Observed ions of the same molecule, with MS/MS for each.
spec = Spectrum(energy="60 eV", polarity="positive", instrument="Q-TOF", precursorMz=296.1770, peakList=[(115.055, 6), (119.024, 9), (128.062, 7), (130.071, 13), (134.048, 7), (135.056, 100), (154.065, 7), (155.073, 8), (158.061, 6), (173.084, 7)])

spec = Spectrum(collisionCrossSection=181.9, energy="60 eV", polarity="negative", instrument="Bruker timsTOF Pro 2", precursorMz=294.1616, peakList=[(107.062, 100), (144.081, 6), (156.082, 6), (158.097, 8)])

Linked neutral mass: 295.1697 from 296.1770 as [M+H]+, 295.1689 from 294.1616 as [M-H]-
Q: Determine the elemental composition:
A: C18H21N3O
Q: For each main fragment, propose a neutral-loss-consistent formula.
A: from the [M-H]- precursor, 158.097 C11H12N-, 156.082 C11H10N-, 144.081 C10H10N-, 107.062 C6H7N2-
Q: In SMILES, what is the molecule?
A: c1(C)cc(C)c2c(c1)CCN(C(=O)Nc1ccnc(C)c1)C2
